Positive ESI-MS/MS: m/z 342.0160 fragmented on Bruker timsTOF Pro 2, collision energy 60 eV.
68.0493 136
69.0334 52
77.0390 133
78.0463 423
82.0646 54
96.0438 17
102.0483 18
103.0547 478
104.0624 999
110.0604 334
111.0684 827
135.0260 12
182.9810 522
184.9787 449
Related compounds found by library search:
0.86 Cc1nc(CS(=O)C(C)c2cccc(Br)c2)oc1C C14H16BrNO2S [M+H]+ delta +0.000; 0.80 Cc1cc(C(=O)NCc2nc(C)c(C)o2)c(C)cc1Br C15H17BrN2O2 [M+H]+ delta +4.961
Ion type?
[M+H]+
Proposed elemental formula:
C14H16BrNO2S
Putative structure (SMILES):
Cc1cc(Br)ccc1CS(=O)Cc1nc(C)c(C)o1
